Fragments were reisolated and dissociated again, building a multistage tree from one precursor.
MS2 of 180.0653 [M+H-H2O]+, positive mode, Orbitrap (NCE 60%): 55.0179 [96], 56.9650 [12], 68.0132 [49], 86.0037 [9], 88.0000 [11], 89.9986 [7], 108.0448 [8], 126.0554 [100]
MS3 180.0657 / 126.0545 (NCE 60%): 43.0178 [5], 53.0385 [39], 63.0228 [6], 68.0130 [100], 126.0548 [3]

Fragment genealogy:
C9H10NO3+, minus C3H2O gives C6H8NO2+
FORMULA	C9H11NO4
CLASS	Pyridines and derivatives
SMILES	c1c(O)cc(=O)n(CCC(=O)O)c1C
